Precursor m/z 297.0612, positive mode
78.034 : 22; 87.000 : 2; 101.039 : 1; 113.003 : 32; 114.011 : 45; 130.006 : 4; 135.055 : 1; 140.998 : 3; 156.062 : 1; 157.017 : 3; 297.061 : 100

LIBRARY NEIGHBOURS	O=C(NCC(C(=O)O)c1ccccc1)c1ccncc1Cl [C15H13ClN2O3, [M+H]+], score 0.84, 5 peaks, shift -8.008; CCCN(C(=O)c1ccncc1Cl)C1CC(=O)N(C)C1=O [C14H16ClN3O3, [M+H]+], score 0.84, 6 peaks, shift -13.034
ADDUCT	[M+H]+
NEUTRAL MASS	296.0528
FORMULA	C14H11ClF2N2O
FRAGMENTS	157.017 C6H6ClN2O+; 140.998 C6H4ClNO+; 114.011 C5H5ClN+; 78.034 C5H4N+
RDBE	9
SMILES	O=C(NCCc1c(F)cccc1F)c1ccncc1Cl
NAME	3-chloro-N-[2-(2,6-difluorophenyl)ethyl]pyridine-4-carboxamide
INSTRUMENT	Bruker timsTOF Pro 2
COLLISION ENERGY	20/40/60 eV combined
